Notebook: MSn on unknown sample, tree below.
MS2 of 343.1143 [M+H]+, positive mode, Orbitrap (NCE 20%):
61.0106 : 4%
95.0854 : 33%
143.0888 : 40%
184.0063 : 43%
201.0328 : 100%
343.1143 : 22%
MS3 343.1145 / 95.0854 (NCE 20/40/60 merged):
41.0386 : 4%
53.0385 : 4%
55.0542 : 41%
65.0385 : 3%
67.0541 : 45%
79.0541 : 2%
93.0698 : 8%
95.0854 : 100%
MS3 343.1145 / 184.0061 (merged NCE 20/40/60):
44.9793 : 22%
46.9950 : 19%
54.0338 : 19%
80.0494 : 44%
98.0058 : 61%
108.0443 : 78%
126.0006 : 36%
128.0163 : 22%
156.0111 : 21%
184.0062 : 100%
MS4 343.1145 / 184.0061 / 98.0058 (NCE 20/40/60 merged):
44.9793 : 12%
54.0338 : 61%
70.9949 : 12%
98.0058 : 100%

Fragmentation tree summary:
C15H23N2O3S2+, minus C8H12N2O3S2 gives C7H11+
C15H23N2O3S2+, minus C8H17NS gives C7H6NO3S+, minus C3H2O3 gives C4H4NS+
{"formula": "C15H22N2O3S2", "smiles": "CSCC1CCC(NC(=O)c2ncccc2S(C)(=O)=O)CC1"}
